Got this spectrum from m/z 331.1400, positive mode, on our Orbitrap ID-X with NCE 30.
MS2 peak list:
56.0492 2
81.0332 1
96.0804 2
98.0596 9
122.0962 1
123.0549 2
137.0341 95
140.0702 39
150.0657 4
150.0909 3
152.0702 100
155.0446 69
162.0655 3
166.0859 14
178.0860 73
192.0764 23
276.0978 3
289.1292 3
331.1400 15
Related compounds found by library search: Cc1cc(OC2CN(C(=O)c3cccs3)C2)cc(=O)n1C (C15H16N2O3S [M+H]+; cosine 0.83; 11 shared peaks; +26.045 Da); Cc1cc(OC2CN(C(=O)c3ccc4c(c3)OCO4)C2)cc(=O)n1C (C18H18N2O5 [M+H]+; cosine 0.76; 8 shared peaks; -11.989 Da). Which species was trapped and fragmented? [M+H]+. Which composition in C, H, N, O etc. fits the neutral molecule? C16H18N4O4. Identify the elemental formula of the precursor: C16H19N4O4+. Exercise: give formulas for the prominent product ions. 192.0764 C9H10N3O2+; 178.0860 C10H12NO2+; 152.0702 C8H10NO2+; 140.0702 C7H10NO2+; 137.0341 C6H5N2O2+. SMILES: Cc1cc(OC2CN(C(=O)c3ccc(=O)n(C)n3)C2)cc(=O)n1C.
